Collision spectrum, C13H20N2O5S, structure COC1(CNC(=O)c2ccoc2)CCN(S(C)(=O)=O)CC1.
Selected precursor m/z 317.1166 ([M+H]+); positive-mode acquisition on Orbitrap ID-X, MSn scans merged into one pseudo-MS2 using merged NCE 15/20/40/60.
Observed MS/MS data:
big peaks (over 30%): 285.0905; 174.0582; 96.0805; 95.0126
mid-size peaks (5 to 30%): 178.0862; 94.0649
small peaks (up to 5%): 81.0571; 67.0541
